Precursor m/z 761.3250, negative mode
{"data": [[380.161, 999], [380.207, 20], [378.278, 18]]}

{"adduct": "[2M-H]-", "formula": "C19H22F3N3O2", "instrument": "Bruker timsTOF Pro 2", "collision_energy": "20 eV", "ccs": "251.5"}
